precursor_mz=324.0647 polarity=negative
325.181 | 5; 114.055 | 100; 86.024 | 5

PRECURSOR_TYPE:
[M-H]-
Candidate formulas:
C8H15F4N3O4S (+0.1 ppm), C15H16ClNO5 (+0.8 ppm), C8H16ClF4N5S (-9.6 ppm); 77 CHNOPSFCl formulas within 10 ppm
From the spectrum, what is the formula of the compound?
C15H16ClNO5
Proposed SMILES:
O=C(O)CN(C(=O)Cc1cc(Cl)c2c(c1)OCCO2)C1CC1
MS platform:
Bruker timsTOF Pro 2
Collision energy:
40 eV
Collision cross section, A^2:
186.9
